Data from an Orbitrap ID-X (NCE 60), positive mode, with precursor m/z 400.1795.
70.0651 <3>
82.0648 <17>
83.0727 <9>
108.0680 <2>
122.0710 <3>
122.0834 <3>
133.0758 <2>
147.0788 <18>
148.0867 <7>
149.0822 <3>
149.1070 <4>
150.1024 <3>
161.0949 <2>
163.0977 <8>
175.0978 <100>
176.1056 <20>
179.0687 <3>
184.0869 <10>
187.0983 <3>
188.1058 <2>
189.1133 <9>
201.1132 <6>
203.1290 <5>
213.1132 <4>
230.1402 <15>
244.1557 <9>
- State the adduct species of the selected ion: [M+H]+
- Formulas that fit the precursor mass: C17H29ClF3N3S (-0.1 ppm), C20H25N5O2S (-1.7 ppm), C11H27FN9O2PS (-2.0 ppm), C13H27F5N3O3P (+3.0 ppm); 45 CHNOPSFCl formulas within 5 ppm
- Suggest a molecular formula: C20H25N5O2S
- What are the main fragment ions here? 176.1056 C9H12N4+; 175.0978 C9H11N4+; 147.0788 C8H9N3+
- Determine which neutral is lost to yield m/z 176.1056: C11H14NO2S
- SMILES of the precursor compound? Cc1cc(N2CCC(N(C)S(=O)(=O)Cc3ccccc3)C2)n2nc(C)cc2n1
